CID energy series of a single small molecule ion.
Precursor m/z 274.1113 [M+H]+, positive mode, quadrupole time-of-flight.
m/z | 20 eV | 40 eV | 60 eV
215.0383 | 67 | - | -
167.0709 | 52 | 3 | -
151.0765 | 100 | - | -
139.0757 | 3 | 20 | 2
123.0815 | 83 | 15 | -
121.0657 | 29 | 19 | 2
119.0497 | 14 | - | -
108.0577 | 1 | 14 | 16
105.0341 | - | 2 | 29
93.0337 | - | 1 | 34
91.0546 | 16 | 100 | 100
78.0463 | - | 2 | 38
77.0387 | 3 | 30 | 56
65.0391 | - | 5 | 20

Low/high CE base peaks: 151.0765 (C9H11O2+) / 91.0546 (C7H7+).
Formula: C12H19NO4S
Smiles: COc1cc(S(=O)(=O)NC(C)C)c(OC)cc1C
